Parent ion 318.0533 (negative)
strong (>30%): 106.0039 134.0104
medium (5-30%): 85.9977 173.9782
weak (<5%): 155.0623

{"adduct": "[M-H]-", "candidate_formulas": "C11H15Cl2N5O2 (+0.9 ppm), C12H12F3N3O2S (+1.1 ppm), C11H17ClF3NO2S (-4.7 ppm), C11H18N3O2PS2 (+8.7 ppm); 73 CHNOPSFCl formulas within 10 ppm", "formula": "C12H12F3N3O2S", "fragments": "173.9782 C4HFN3O2S-", "rdbe": "7", "smiles": "Cc1ccc(C)c(NS(=O)(=O)c2c[nH]nc2C(F)(F)F)c1", "instrument": "Bruker timsTOF Pro 2", "collision_energy": "60 eV", "ccs": "159.7"}
